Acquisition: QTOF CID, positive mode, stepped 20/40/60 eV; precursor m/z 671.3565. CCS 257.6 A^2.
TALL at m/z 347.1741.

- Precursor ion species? [2M+Na]+
- Which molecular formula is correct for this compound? C20H24N2O2
